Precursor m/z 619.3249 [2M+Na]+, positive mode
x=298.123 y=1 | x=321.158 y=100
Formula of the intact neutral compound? C18H22N2O2
Instrument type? Bruker timsTOF Pro 2
Energy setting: 20 eV
Collision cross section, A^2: 241.4
